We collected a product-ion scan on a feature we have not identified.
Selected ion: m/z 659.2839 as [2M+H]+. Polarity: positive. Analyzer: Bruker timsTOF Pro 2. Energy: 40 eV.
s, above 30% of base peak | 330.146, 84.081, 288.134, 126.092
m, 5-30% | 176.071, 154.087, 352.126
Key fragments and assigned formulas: 330.146 C17H20N3O4+; 288.134 C15H18N3O3+; 126.092 C7H12NO+; 84.081 C5H10N+. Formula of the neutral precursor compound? C17H19N3O4. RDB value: 10. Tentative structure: CC(=O)N1CCC(C)(c2nc(-c3ccc4c(c3)OCCO4)no2)C1.
